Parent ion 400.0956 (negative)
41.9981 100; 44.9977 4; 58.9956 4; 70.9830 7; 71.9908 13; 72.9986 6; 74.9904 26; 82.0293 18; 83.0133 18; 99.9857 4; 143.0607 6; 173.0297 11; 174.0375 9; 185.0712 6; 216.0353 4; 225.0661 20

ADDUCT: [M-H]-
CANDIDATE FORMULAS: C10H18F2N7O6P (+1.1 ppm), C19H19N3O5S (-4.2 ppm), C13H18F3N3O8 (-4.3 ppm); 90 CHNOPSFCl formulas within 5 ppm
FORMULA: C19H19N3O5S
PRECURSOR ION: C19H18N3O5S-
DIAGNOSTIC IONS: 41.9981 = cyanate
SMILES: Cc1onc(-c2ccccc2)c1C(=O)NC1C(=O)N2C1SC(C)(C)C2C(=O)O
NAME: oxacillin
INSTRUMENT: Orbitrap ID-X
COLLISION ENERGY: NCE 60
